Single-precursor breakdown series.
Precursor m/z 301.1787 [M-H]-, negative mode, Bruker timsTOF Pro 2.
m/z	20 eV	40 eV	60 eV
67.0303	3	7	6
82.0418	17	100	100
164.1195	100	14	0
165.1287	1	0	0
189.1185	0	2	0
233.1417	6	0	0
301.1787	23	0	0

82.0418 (C3H4N3-) becomes the base peak at high energy, while 164.1195 (C9H14N3-) holds that role at low energy.
Question: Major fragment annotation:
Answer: 164.1195 C9H14N3-, 82.0418 C3H4N3-
Question: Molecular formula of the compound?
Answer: C15H22N6O
Question: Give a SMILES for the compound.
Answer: N(CCn1ccnc1)C(=O)Nc1ccnn1C1CCCCC1
